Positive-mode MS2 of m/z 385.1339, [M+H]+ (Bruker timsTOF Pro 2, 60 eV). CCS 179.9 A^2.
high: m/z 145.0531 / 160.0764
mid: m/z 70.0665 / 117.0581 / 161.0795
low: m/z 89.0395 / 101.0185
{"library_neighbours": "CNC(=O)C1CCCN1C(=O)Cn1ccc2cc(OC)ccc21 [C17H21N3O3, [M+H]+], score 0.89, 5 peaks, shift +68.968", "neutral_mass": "384.1256", "formula": "C19H20N4O3S", "rdbe": "12", "smiles": "COc1ccc2[nH]cc(CC(=O)N3CCCC3C(=O)Nc3nccs3)c2c1"}
